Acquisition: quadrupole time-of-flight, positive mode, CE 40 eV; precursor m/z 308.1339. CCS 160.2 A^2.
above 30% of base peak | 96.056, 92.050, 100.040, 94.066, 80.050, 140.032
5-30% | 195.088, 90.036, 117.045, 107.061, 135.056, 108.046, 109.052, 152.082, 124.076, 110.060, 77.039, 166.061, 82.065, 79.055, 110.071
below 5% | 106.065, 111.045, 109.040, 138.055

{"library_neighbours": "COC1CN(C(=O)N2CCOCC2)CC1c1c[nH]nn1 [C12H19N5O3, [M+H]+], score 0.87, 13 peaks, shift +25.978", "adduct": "[M+H]+", "neutral_mass": "307.1256", "candidate_formulas": "C15H24Cl2FN (-1.2 ppm), C11H16F3N5O2 (+3.3 ppm), C10H20F3NO6 (+7.7 ppm); 26 CHNOPSFCl formulas within 10 ppm", "formula": "C11H16F3N5O2", "fragments": "140.032 C4H5F3NO+, 100.040 C4H6NO2+, 96.056 C4H6N3+", "smiles": "COC1CN(C(=O)N(C)CC(F)(F)F)CC1c1c[nH]nn1", "name": "rac-(3R,4R)-3-methoxy-N-methyl-4-(1H-1,2,3-triazol-4-yl)-N-(2,2,2-trifluoroethyl)pyrrolidine-1-carboxamide"}
